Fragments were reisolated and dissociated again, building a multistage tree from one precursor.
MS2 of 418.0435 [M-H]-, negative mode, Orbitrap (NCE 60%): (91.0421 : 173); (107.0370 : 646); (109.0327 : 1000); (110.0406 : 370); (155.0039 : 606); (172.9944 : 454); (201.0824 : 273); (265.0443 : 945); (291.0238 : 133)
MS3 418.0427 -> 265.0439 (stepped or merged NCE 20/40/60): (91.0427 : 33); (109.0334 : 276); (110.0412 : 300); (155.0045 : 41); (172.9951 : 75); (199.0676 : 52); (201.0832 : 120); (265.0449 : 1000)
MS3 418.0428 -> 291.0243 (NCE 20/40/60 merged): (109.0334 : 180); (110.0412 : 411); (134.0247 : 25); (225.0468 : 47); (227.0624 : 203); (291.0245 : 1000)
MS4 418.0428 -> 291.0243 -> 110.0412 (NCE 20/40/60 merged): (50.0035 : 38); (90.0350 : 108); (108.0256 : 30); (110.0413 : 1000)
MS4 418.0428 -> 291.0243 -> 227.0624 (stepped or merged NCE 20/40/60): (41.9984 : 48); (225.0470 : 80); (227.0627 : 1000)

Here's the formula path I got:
C19H14ClFN3O3S- -(C6H6ClN)-> C13H8FN2O3S- -(C7H3NO3S)-> C6H5FN-
Empirical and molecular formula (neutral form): C19H15ClFN3O3S
Structure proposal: c1cc(Cl)ccc1NC(=O)Nc1ccc(S(=O)(=O)Nc2ccc(F)cc2)cc1
Name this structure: 4-{[(4-chloroanilino)carbonyl]amino}-N-(4-fluorophenyl)benzenesulfonamide
